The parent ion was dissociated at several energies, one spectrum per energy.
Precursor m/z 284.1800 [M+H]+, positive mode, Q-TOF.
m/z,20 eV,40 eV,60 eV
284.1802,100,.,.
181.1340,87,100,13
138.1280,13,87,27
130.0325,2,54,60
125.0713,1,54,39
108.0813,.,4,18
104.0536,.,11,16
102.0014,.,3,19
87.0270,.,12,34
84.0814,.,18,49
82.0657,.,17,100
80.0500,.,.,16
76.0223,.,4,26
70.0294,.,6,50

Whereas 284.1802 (C14H26N3OS+) is the most intense fragment under gentle conditions, 82.0657 (C5H8N+) prevails under harsh ones.
Q: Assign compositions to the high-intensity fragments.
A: 181.1340 C10H17N2O+, 138.1280 C9H16N+, 130.0325 C5H8NOS+, 125.0713 C6H9N2O+, 108.0813 C7H10N+, 104.0536 C4H10NS+, 102.0014 C3H4NOS+, 87.0270 C4H7S+
Q: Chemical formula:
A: C14H25N3OS
Q: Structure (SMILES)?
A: C=C(C)CN1CCC(NC(=O)N2CCSCC2)CC1
